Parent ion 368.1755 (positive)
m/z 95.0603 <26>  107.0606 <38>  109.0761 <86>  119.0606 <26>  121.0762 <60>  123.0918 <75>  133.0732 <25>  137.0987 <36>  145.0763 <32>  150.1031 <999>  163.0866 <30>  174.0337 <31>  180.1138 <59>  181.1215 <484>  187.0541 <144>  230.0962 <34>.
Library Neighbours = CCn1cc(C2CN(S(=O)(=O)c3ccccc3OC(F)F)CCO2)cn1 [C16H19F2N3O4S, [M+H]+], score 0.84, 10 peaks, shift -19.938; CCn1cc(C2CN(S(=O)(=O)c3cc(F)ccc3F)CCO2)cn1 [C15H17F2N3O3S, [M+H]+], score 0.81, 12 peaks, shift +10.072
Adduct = [M+H]+
Candidate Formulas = C10H24F3N5O6 (+1.0 ppm), C16H25N5O3S (+1.1 ppm), C14H27FN3O5P (+2.7 ppm), C13H23F6N3O2 (-3.3 ppm), C11H25F4N5O2S (+4.7 ppm); 58 CHNOPSFCl formulas within 10 ppm
Formula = C16H25N5O3S
Precursor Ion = C16H26N5O3S+
Fragments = 150.1031 C8H12N3+; 123.0918 C7H11N2+; 109.0761 C6H9N2+
Rdbe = 7
Groups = sulfonamide, morpholine, imidazole, pyrazole
Smiles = CCn1cc(C2CN(S(=O)(=O)c3cn(CC(C)C)cn3)CCO2)cn1
Instrument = Bruker timsTOF Pro 2
Collision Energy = 40 eV
Ccs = 187.5
